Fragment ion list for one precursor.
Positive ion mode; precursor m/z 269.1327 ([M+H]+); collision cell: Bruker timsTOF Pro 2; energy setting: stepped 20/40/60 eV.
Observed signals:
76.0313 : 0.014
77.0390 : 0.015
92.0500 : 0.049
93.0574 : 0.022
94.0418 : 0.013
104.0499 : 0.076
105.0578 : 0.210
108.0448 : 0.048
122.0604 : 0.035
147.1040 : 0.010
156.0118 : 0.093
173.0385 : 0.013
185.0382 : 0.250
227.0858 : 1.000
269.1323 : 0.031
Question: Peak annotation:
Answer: 227.0858 C10H15N2O2S+, 185.0382 C7H9N2O2S+, 156.0118 C6H6NO2S+, 105.0578 C7H7N+, 104.0499 C7H6N+, 92.0500 C6H6N+
Question: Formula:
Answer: C13H20N2O2S
Question: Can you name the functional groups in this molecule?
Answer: aniline nitrogen, sulfonamide, benzene ring
Question: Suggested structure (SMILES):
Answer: C=CCCNc1ccc(S(=O)(=O)NC(C)C)cc1
